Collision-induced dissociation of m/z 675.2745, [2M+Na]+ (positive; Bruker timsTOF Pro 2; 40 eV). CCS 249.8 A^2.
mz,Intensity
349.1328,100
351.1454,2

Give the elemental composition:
C19H19FN2O2
Label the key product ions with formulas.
349.1328 C19H19FN2NaO2+
Degrees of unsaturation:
11
